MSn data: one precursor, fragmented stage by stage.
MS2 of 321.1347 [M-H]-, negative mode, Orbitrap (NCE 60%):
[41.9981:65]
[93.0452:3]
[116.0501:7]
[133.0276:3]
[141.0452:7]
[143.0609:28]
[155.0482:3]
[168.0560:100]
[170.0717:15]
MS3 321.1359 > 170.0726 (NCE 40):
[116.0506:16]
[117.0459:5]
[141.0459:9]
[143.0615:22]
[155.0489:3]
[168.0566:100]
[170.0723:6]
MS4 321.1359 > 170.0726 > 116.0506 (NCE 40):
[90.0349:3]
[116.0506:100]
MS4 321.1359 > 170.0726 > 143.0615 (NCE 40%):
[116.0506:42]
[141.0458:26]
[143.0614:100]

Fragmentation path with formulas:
C18H17N4O2- -(C8H9NO2)-> C10H8N3- -(C2H2N2)-> C8H6N-
C18H17N4O2- -(C8H9NO2)-> C10H8N3- -(CHN)-> C9H7N2-
Formula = C18H18N4O2
Smiles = Cc1cc(C(=O)N2CCc3[nH]cnc3C2c2cccnc2)oc1C
